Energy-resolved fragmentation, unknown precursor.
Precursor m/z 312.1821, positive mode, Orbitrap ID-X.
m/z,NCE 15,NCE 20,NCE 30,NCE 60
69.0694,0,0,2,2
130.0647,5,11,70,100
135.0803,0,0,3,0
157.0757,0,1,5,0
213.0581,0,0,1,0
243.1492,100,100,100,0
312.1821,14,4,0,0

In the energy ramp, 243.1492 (C15H19N2O+) starts as the base peak and 130.0647 (C9H8N+) ends as it.
Question: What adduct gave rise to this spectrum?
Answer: [M+H]+
Question: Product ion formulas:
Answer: 243.1492 C15H19N2O+; 130.0647 C9H8N+
Question: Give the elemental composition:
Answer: C17H21N5O
Question: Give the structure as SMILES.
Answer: c12ccccc1ccn2CC(=O)NC(Cn1ccnn1)C(C)C
